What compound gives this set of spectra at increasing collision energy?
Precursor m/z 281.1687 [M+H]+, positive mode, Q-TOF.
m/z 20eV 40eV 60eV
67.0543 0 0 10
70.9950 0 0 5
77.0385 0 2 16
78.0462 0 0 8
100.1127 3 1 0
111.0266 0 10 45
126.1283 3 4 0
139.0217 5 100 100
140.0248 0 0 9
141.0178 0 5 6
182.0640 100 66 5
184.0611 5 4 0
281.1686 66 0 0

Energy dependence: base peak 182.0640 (C9H12NOS+) at low CE -> 139.0217 (C7H7OS+) at high CE.
fragments: 182.0640 C9H12NOS+, 139.0217 C7H7OS+, 111.0266 C6H7S+, 77.0385 C6H5+, 67.0543 C5H7+
formula: C15H24N2OS
smiles: Cc1cc(C(=O)NCCN2CCCC(C)C2)c(C)s1
name: 2,5-dimethyl-N-[2-(3-methylpiperidin-1-yl)ethyl]thiophene-3-carboxamide
